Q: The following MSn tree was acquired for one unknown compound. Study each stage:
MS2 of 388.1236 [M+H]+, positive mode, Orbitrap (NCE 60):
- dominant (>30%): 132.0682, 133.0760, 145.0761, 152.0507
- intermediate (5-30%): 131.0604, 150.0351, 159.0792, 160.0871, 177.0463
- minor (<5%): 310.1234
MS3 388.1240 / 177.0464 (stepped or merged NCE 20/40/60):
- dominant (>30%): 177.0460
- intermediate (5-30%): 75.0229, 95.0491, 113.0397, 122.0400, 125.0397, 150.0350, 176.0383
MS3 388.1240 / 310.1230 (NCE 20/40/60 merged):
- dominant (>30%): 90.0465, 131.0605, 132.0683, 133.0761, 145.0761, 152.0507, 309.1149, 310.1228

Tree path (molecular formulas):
C18H19FN5O2S+, minus CH4NOS gives C17H15FN4O+
Deduce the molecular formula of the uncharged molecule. C18H18FN5O2S
Which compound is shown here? Atuveciclib
Connectivity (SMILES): COc1cc(F)ccc1-c1ncnc(Nc2cccc(CS(C)(=N)=O)c2)n1
